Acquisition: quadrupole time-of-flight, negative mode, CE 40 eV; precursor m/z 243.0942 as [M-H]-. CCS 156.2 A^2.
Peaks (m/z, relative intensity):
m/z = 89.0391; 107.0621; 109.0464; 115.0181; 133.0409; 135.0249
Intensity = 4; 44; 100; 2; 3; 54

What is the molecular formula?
C14H13FN2O
Predicted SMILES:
Cc1ncccc1NC(=O)Cc1ccc(F)cc1
Proper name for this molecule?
2-(4-fluorophenyl)-N-(2-methylpyridin-3-yl)acetamide
